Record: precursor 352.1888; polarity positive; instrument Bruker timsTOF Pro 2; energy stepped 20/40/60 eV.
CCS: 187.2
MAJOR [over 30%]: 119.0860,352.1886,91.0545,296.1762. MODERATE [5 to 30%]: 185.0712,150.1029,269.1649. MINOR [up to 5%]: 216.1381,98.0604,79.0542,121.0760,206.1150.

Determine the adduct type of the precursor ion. [M+H]+. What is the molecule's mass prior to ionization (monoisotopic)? 351.1808. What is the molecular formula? C18H21N7O. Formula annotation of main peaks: 216.1381 C14H18NO+, 119.0860 C9H11+, 98.0604 C5H8NO+. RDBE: 12. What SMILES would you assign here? n12nnnc1ccc(N1CCN(C(=O)C(C)(C)c3ccccc3)CC1)n2.
